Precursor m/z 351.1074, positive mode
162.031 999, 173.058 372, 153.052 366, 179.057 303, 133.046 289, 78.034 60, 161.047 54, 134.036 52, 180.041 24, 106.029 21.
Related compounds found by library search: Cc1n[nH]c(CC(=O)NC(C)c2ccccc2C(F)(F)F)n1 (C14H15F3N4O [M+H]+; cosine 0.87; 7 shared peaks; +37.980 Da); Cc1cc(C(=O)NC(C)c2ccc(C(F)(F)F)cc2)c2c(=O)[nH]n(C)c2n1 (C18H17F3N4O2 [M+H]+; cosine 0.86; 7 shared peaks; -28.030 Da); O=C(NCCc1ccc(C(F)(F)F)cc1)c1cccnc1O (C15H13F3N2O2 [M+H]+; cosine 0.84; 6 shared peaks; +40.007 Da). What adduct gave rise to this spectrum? [M+H]+. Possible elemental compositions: C13H23ClN4OS2 (-0.2 ppm), C18H17ClF2N2O (+1.1 ppm), C11H24Cl2N2O6 (-2.9 ppm), C9H24FN4O3PS2 (-2.9 ppm), C16H13F3N4O2 (+3.0 ppm); 107 CHNOPSFCl formulas within 10 ppm. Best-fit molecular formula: C16H13F3N4O2. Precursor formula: C16H14F3N4O2+. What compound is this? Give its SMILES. CC(NC(=O)c1cccn2c(=O)[nH]nc12)c1cccc(C(F)(F)F)c1. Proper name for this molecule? 3-oxo-N-{1-[3-(trifluoromethyl)phenyl]ethyl}-2H,3H-[1,2,4]triazolo[4,3-a]pyridine-8-carboxamide. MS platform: Bruker timsTOF Pro 2. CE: 40 eV. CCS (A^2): 184.0.
